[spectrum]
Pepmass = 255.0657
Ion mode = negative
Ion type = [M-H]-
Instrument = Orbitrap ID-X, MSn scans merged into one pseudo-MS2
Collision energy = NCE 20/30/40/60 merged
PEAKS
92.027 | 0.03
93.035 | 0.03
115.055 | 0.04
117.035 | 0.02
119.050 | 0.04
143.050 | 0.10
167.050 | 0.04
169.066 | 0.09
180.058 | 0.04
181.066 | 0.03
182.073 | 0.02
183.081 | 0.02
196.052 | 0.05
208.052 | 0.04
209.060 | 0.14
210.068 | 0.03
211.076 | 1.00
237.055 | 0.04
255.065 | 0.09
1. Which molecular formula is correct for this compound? C15H12O4
2. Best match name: Hydrangenol
3. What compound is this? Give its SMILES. O=C1OC(c2ccc(O)cc2)Cc2cccc(O)c21
4. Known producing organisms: Hydrangea macrophylla, Hydrangea serrata, among others
